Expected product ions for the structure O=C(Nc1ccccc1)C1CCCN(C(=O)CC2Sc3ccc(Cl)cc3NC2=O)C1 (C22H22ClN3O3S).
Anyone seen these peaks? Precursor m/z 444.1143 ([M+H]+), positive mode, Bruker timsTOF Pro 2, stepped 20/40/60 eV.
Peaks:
**big peaks [30-100%]** 112.076 [C6H10NO+],197.978 [C8H5ClNOS+],205.134 [C12H17N2O+],444.115 [C22H23ClN3O3S+]
**mid-size peaks [5-30%]** 84.081 [C5H10N+],169.983 [C7H5ClNS+],221.978 [C10H5ClNOS+],239.989 [C10H7ClNO2S+],351.057 [C16H16ClN2O3S+]
**small peaks [0-5%]** 176.108 [C11H14NO+],183.999 [C8H7ClNS+],187.124 [C12H15N2+],193.982 [C9H5ClNS+],211.994 [C9H7ClNOS+]
